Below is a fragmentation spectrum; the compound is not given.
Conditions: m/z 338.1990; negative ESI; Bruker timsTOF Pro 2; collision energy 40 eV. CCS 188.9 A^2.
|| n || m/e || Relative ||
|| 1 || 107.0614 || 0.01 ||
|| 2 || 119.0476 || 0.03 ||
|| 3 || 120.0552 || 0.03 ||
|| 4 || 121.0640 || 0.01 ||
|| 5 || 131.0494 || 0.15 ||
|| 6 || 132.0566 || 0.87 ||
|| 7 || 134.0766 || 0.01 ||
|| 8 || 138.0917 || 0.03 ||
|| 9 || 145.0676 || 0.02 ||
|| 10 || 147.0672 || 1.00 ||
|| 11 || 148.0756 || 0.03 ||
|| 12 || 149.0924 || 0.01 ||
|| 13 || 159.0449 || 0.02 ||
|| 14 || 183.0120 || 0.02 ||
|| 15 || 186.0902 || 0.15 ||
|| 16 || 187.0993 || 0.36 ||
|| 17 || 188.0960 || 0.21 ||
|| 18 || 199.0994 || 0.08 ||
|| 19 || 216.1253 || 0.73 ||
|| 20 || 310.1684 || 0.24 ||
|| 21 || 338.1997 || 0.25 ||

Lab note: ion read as [M-H]-, so M = 338.1990 + 1.0073 = 339.2063 Da.
Searched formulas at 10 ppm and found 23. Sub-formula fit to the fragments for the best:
C19H25N5O +1.1 ppm, 99%
C16H26FN5O2 -2.3 ppm, 98%
C16H29N5OS -8.9 ppm, 97%
C19H25N5O is favoured by the fragmentation data (+1.1 ppm; RDBE 10).
Reading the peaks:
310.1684 C17H20N5O-, loss of ethylene (C2H4)
216.1253 C11H14N5-, loss of C8H10O
199.0994 C11H11N4-, loss of C8H13NO
188.0960 C9H10N5-, loss of C10H14O
187.0993 C10H11N4-, loss of C9H13NO
148.0756 C9H10NO-, loss of C10H14N4
147.0672 C7H7N4-, loss of C12H17NO
132.0566 C7H6N3-, loss of C12H18N2O
131.0494 C9H7O-, loss of C10H17N5
Rough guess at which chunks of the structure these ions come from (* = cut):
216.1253 *N1CCC(Nc2ccc3nc(C)cn3n2)C1
199.0994 *CCC(C*)Nc1ccc2nc(C)cn2n1
147.0672 *Nc1ccc2nc(C)cn2n1
132.0566 *c1ccc2nc(C)cn2n1
This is N-{2-methylimidazo[1,2-b]pyridazin-6-yl}-1-{spiro[2.4]heptane-1-carbonyl}pyrrolidin-3-amine (C19H25N5O): c12ccc(NC3CCN(C(=O)C4CC45CCCC5)C3)nn1cc(C)n2
